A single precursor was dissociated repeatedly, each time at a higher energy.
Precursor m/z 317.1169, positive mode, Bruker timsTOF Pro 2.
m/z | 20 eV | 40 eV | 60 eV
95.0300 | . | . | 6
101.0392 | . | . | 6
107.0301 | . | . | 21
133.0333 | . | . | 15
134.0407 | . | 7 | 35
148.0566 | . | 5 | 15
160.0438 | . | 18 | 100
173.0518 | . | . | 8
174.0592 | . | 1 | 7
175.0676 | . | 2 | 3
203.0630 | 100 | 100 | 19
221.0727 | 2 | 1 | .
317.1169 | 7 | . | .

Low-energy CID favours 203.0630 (C11H8FN2O+), whereas high-energy CID favours 160.0438 (C9H5FN2+).
adduct	[M+H]+
formula	C14H13FN6O2
smiles	COc1nc(NC(=O)c2cc(C)n(-c3ccc(F)cc3)n2)n[nH]1
